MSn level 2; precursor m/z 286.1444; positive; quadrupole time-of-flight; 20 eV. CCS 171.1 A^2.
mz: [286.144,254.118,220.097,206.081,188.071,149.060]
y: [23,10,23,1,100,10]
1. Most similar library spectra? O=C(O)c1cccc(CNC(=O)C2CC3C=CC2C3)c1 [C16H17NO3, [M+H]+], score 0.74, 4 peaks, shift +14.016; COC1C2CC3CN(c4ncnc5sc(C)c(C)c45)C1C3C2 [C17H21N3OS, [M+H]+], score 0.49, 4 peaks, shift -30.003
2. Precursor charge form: [M+H]+
3. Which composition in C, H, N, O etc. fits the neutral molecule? C17H19NO3
4. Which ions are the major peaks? 254.118 C16H16NO2+; 220.097 C12H14NO3+; 188.071 C11H10NO2+; 149.060 C9H9O2+
5. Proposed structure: C(NC(=O)C1CC2C=CC1C2)c1cccc(C(=O)OC)c1
